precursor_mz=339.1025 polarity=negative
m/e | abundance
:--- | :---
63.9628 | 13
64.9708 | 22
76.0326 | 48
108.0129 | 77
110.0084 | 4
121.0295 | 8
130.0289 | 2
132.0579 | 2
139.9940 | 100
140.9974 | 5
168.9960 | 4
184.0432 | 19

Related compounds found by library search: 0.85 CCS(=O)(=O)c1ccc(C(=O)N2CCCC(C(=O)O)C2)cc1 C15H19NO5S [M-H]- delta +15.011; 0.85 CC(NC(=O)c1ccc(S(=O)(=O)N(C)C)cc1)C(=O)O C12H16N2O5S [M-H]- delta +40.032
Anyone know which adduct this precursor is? [M-H]-
Which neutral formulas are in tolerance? C15H20N2O5S (+1.4 ppm), C16H16N6OS (-2.5 ppm), C8H15ClF2N10O (+3.2 ppm), C8H18ClFN10S (-3.4 ppm), C13H25O6PS (-3.4 ppm); 85 CHNOPSFCl formulas within 10 ppm
Neutral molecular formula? C15H20N2O5S
Fragment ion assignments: 184.0432 C8H10NO2S-; 168.9960 C7H5O3S-; 139.9940 C6H4O2S-; 121.0295 C7H5O2-; 108.0129 C2H6NO2S-; 76.0326 C6H4-; 64.9708 HO2S-; 63.9628 O2S-
Seeing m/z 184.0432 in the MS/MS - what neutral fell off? C7H9NO3
Which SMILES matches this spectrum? CN(C)S(=O)(=O)c1ccc(C(=O)N(CCC(=O)O)C2CC2)cc1
Instrument: Bruker timsTOF Pro 2
Collision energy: 60 eV
CCS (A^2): 175.3
